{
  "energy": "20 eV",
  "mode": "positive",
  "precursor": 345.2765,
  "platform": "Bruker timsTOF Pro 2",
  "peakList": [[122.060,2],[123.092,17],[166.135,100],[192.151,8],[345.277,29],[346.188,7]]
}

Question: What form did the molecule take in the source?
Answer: [M+H]+
Question: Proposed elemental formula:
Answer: C19H32N6
Question: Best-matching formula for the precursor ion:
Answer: C19H33N6+
Question: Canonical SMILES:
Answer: CCn1cc(CCN(C)CC2CCCN(C)C2c2ccnn2C)cn1
